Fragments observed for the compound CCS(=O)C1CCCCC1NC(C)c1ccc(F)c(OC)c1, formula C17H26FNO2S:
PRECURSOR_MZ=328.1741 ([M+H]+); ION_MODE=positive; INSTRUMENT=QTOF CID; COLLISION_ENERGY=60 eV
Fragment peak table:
INTENSE [>30%]: m/z 77.0390 [C6H5+], 81.0702 [C6H9+], 98.0968 [C6H12N+], 103.0547 [C8H7+], 109.0452 [C7H6F+], 138.0480 [C8H7FO+], 153.0718 [C9H10FO+]
MODERATE [5-30%]: m/z 79.0547 [C6H7+], 90.0469 [C7H6+], 91.0541 [C7H7+], 101.0391 [C8H5+], 118.0418 [C8H6O+], 121.0454 [C8H6F+], 122.0521 [C8H7F+], 137.0400 [C8H6FO+], 154.0693
